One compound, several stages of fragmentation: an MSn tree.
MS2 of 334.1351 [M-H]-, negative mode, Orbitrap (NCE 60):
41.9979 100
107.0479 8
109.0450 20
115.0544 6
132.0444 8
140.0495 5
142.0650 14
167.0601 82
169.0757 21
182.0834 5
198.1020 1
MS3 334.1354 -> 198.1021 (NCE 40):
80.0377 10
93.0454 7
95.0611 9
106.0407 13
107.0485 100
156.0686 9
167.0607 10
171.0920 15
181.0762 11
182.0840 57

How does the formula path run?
C20H17FN3O- -(C8H5FO)-> C12H12N3-
{"formula": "C20H18FN3O", "smiles": "O=C(Cc1ccccc1F)N1CCc2[nH]cnc2C1c1ccccc1", "name": "2-(2-FLUOROPHENYL)-1-{4-PHENYL-1H,4H,5H,6H,7H-IMIDAZO[4,5-C]PYRIDIN-5-YL}ETHAN-1-ONE"}
